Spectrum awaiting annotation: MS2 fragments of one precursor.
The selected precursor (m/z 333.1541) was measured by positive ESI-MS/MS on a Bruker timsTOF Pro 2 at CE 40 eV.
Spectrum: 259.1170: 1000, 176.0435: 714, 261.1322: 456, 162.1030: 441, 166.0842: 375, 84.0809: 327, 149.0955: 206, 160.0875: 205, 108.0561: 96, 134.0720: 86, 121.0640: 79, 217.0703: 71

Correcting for [M+H]+, the parent compound comes out at 333.1541 - 1.0073 = 332.1468 Da.
Even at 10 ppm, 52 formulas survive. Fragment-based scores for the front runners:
C10H21N8O3P -1.8 ppm, 100%
C14H19F3N4O2 +2.4 ppm, 100%
C12H16N10O2 +3.2 ppm, 100%
C16H20N4O4 -4.9 ppm, 100%
Tie-break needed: C14H19F3N4O2 = C12H16N10O2 on fragment coverage. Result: C14H19F3N4O2 (+2.4 ppm, RDBE 6).
Assign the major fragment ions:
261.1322 C11H16F3N4+, loss of C3H4O2
259.1170 C11H14F3N4+, loss of C3H6O2
166.0842 C7H11F3N+, loss of C7H9N3O2
162.1030 C9H12N3+, loss of C5H8F3NO2
160.0875 C9H10N3+, loss of C5H10F3NO2
108.0561 C5H6N3+, loss of C9H14F3NO2
84.0809 C5H10N+, loss of C9H10F3N3O2; tetrahydropyridinium (piperidine type)
Each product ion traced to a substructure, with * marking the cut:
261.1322 *c1nccc(N2CCCC(NCC(F)(F)F)C2)n1
259.1170 *c1nccc(N2CCCC(NCC(F)(F)F)C2)n1
166.0842 *CCCC(C*)NCC(F)(F)F
162.1030 *c1nccc(N2CCCC(*)C2)n1
ID: CCOC(=O)c1nccc(N2CCCC(NCC(F)(F)F)C2)n1  FORMULA: C14H19F3N4O2
